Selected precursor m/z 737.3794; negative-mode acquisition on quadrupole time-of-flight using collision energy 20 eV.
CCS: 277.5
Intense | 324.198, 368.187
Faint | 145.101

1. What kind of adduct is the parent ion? [2M-H]-
2. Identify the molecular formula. C22H27NO4
3. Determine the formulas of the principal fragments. 368.187 C22H26NO4-; 324.198 C21H26NO2-
4. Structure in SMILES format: COc1cc(OC)cc(C(C(=O)O)N2CCc3ccccc3C(C)(C)C2)c1
